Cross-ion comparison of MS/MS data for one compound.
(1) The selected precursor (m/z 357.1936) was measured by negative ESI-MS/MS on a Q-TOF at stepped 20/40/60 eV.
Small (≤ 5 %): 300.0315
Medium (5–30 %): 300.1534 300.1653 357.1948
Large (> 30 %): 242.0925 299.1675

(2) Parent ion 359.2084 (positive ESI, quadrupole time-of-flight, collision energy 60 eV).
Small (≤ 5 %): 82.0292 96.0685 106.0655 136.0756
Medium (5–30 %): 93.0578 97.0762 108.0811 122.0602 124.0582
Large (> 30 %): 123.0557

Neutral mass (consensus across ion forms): 358.2009 from 357.1936 as [M-H]-, 358.2011 from 359.2084 as [M+H]+
Elemental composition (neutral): C19H26N4O3
Exercise: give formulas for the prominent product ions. from the [M+H]+ precursor, 123.0557 C6H7N2O+, 122.0602 C7H8NO+, 108.0811 C7H10N+, 97.0762 C5H9N2+, 93.0578 C6H7N+
Structure, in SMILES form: Cc1cc(OCC(N)=O)ccc1NC(=O)c1c(C)nn(C(C)(C)C)c1C
